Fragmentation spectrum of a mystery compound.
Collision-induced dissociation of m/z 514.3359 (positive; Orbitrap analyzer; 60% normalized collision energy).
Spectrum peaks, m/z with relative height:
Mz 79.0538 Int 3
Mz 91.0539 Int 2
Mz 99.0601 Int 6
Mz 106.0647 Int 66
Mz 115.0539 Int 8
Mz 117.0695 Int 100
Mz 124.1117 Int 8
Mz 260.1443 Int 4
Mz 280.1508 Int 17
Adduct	[M+H]+
Formula	C29H41F2N5O
Name	Maraviroc
Smiles	Cc1nnc(C(C)C)n1C1CC2CCC(C1)N2CCC(NC(=O)C1CCC(F)(F)CC1)c1ccccc1
